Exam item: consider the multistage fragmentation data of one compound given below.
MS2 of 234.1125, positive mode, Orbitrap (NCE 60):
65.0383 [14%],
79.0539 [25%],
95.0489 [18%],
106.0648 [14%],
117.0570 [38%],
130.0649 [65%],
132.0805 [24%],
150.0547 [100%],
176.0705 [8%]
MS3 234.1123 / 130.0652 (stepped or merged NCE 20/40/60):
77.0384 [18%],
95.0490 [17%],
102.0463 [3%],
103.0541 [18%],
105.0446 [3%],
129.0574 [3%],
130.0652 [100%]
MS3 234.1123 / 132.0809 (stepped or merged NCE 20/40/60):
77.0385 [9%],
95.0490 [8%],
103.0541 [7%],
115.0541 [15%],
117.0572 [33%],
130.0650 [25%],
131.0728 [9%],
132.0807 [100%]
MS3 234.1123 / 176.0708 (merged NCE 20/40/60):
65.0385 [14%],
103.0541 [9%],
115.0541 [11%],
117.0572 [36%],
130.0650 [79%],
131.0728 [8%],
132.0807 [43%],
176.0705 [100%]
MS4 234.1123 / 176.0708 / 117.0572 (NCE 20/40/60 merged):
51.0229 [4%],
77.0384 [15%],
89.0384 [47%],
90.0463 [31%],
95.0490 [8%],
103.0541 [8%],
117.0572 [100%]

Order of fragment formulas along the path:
C13H16NO3+, minus C4H8O3 gives C9H8N+
C13H16NO3+, minus C4H6O3 gives C9H10N+
C13H16NO3+, minus C3H6O gives C10H10NO2+, minus C2H3O2 gives C8H7N+
Adduct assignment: [M+H]+. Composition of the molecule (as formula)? C13H15NO3. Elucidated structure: c1(C(=O)O)ccc(N2CC3CCC(C2)O3)cc1. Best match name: 4-{8-oxa-3-azabicyclo[3.2.1]octan-3-yl}benzoic acid.
